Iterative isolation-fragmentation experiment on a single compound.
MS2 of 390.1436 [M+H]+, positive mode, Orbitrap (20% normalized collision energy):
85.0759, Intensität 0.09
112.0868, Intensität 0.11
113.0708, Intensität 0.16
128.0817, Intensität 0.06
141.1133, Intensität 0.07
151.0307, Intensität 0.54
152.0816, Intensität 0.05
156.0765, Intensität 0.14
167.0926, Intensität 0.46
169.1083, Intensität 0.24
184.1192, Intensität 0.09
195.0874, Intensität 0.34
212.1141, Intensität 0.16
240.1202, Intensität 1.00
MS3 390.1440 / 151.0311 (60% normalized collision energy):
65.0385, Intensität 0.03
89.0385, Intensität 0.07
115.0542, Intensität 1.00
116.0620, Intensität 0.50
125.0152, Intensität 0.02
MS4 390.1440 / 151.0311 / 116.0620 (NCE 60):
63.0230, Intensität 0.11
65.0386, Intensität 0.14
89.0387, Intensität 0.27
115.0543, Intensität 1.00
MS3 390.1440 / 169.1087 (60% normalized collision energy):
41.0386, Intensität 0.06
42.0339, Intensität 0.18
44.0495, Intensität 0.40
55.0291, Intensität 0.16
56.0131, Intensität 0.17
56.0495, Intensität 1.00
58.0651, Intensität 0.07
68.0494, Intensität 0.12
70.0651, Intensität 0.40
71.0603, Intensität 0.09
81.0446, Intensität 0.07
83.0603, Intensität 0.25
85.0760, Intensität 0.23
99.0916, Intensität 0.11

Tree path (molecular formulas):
C17H21ClN7O2+, minus C8H13N7O2 gives C9H8Cl+, minus Cl gives C9H8+
{"formula": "C17H20ClN7O2", "smiles": "O=C(Cn1cnnn1)N1CCN(C(=O)NC2CCc3c(Cl)cccc32)CC1"}
